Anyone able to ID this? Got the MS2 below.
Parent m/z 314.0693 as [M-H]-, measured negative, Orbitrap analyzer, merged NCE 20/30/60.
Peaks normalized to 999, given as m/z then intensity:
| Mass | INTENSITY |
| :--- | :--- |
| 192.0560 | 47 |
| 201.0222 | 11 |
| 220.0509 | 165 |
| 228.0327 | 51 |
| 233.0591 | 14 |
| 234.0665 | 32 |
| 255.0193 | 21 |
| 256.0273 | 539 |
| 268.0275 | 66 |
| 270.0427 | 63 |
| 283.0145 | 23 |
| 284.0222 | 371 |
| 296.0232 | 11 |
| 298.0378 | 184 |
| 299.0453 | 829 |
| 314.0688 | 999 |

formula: C16H14ClN3O2
smiles: n1cnc2cc(OC)c(OC)cc2c1Nc1cccc(Cl)c1
name: Tyrphostin
